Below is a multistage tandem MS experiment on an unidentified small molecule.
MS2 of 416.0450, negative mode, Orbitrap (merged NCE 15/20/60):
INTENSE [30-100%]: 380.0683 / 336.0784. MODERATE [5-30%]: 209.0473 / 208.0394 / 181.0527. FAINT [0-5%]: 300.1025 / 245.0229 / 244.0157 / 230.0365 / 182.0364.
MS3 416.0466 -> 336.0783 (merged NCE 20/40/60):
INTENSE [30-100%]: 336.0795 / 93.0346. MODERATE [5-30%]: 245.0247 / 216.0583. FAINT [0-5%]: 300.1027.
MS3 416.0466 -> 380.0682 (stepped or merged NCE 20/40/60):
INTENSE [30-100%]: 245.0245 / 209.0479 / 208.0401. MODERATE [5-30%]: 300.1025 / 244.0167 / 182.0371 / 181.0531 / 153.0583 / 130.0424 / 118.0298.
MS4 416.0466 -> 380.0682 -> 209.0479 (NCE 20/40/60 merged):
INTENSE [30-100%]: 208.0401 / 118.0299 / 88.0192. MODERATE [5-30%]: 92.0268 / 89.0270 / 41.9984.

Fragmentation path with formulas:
C21H16Cl2NO4- -(CHClO2)-> C20H15ClNO2-
C21H16Cl2NO4- -(ClH)-> C21H15ClNO4- -(C8H8ClO2)-> C13H7NO2-
Ion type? [M+Cl]-. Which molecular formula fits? C21H16ClNO4. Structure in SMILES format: O=C(Nc1ccc(Cl)c(C(=O)O)c1)c1ccc(OCc2ccccc2)cc1.
